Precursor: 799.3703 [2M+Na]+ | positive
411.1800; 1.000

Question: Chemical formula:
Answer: C23H24N4O2
Question: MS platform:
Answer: Bruker timsTOF Pro 2
Question: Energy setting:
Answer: 60 eV
Question: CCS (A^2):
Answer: 285.0
